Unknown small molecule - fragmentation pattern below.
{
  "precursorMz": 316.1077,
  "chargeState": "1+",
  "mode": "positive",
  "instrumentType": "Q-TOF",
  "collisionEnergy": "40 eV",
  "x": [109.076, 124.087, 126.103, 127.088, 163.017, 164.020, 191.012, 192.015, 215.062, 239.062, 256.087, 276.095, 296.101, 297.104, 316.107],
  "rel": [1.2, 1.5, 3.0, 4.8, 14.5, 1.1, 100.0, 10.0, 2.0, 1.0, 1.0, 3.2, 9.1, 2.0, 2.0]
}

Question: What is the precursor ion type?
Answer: [M+H]+
Question: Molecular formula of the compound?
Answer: C14H13F4N3O
Question: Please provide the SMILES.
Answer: Cc1nn(C)c(NC(=O)c2ccc(F)cc2C(F)(F)F)c1C
Question: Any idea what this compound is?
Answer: 4-fluoro-2-(trifluoromethyl)-N-(1,3,4-trimethyl-1H-pyrazol-5-yl)benzamide
